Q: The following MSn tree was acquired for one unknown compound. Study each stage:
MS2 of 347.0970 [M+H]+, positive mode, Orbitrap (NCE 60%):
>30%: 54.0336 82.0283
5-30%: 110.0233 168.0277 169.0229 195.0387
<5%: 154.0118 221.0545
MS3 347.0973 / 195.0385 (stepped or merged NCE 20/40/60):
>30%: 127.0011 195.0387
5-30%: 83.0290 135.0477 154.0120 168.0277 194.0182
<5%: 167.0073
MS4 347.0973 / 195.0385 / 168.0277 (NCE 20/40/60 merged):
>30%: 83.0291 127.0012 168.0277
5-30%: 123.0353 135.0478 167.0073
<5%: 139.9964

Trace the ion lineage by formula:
C16H16FN4O2S+, minus C7H8N2O2 gives C9H8FN2S+, minus CHN gives C8H7FNS+
formula	C16H15FN4O2S
smiles	Fc1ccc2nc(N3CCN(C(=O)c4cc(C)on4)CC3)sc2c1
